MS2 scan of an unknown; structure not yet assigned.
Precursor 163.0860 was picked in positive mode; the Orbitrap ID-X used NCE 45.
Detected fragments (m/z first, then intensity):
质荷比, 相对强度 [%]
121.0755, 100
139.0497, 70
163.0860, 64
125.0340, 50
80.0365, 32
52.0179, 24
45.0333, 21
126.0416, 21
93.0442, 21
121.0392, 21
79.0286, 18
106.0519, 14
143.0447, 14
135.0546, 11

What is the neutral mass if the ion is [M+H-H2O]+? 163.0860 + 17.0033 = 180.0893 Da.
Of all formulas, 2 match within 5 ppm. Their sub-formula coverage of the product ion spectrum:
C9H12N2O2 -3.3 ppm, 63%
Formula C9H12N2O2 matches the most product ion signal (-3.3 ppm, 5 rings plus double bonds).
Identify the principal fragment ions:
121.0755 C7H9N2+, loss of C2H2O
121.0392 C6H5N2O+, loss of C3H6
93.0442 C5H5N2+, loss of C4H6O
80.0365 C4H4N2+, loss of C5H7O
79.0286 C4H3N2+, loss of C5H8O
Annotation: CC1CCCc2nc(C(=O)O)cn21, C9H12N2O2
